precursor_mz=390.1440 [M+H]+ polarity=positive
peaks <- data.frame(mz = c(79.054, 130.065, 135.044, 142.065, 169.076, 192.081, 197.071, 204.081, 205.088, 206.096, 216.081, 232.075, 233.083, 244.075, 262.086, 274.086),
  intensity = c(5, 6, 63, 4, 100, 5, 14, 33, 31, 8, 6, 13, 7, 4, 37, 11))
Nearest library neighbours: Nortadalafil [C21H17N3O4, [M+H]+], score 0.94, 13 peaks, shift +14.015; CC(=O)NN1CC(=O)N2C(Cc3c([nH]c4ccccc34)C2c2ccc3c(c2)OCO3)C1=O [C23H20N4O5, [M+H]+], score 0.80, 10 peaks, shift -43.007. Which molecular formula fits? C22H19N3O4. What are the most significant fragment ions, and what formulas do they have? 274.086 C18H12NO2+, 262.086 C17H12NO2+, 232.075 C16H10NO+, 205.088 C15H11N+, 204.081 C15H10N+, 197.071 C12H9N2O+, 169.076 C11H9N2+, 135.044 C8H7O2+. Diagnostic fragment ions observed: 130.065 = indolylmethyl (quinolinium). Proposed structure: CN1CC(=O)N2C(Cc3c([nH]c4ccccc34)C2c2ccc3c(c2)OCO3)C1=O. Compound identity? Tadalafil. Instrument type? Orbitrap ID-X. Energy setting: NCE 60%.
